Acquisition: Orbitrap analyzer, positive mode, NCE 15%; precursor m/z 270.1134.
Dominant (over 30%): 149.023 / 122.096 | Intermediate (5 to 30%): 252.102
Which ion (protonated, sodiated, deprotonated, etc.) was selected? [M+H]+. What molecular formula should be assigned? C16H15NO3. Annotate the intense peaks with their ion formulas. 252.102 C16H14NO2+; 149.023 C8H5O3+; 122.096 C8H12N+. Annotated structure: Cc1cccc(C)c1NC(=O)c1ccccc1C(=O)O. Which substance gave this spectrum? Ftaxilide.
